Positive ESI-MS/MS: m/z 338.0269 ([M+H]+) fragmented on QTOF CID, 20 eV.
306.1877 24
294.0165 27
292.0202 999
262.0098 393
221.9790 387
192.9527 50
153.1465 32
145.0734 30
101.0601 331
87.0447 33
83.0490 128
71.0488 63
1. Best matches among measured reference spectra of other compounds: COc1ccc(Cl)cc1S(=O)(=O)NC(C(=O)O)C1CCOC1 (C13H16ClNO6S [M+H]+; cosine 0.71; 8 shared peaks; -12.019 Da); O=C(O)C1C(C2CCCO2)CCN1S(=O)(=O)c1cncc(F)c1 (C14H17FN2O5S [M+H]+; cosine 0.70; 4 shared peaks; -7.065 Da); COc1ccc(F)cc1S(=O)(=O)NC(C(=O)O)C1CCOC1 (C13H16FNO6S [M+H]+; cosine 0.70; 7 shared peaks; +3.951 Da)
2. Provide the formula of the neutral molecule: C12H13ClFNO5S
3. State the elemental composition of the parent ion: C12H14ClFNO5S+
4. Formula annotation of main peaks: 292.0202 C11H12ClFNO3S+; 262.0098 C10H10ClFNO2S+; 221.9790 C7H6ClFNO2S+; 192.9527 C6H3ClFO2S+; 101.0601 C5H9O2+; 87.0447 C4H7O2+; 83.0490 C5H7O+; 71.0488 C4H7O+
5. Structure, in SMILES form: O=C(O)C(NS(=O)(=O)c1cccc(Cl)c1F)C1CCOC1
